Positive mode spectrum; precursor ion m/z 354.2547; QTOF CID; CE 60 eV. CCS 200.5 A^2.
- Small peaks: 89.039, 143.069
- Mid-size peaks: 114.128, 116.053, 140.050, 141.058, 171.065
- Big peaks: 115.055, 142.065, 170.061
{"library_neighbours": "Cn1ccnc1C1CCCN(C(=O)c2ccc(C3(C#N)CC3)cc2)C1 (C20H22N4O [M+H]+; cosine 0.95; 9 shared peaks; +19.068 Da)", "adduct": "[M+H]+", "neutral_mass": "353.2467", "formula": "C22H31N3O", "fragments": "170.061 C11H8NO+; 142.065 C10H8N+; 141.058 C10H7N+; 140.050 C10H6N+; 115.055 C9H7+", "rdbe": "9", "smiles": "CCC1CCCN(C(C)(C)CNC(=O)c2ccc(C3(C#N)CC3)cc2)C1", "name": "4-(1-cyanocyclopropyl)-N-[2-(3-ethylpiperidin-1-yl)-2-methylpropyl]benzamide"}
